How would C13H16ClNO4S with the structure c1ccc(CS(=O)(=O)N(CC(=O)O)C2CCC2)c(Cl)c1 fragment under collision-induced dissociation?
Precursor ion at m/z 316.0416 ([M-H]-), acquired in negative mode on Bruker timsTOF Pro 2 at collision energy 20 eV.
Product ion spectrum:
79.957[4] (O3S-)
125.016[32] (C7H6Cl-)
128.071[100] (C6H10NO2-)
169.007[4]
187.970[3] (C7H5ClO2S-)
188.978[22] (C7H6ClO2S-)
234.070[4]
236.084[18]
272.052[10] (C12H15ClNO2S-)
316.041[93] (C13H15ClNO4S-)
